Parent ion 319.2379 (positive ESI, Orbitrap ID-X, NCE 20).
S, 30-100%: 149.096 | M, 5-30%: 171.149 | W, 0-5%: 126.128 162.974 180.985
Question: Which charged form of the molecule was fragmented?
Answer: [M+H]+
Question: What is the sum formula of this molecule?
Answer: C19H30N2O2
Question: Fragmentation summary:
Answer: 171.149 C9H19N2O+, 149.096 C10H13O+, 126.128 C8H16N+
Question: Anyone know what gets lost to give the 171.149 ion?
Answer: C10H12O
Question: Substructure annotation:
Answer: amide; methoxy; primary amine; benzene ring
Question: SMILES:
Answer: COc1ccc(C)cc1C(C)NC(=O)C(N)CC1CCCCC1
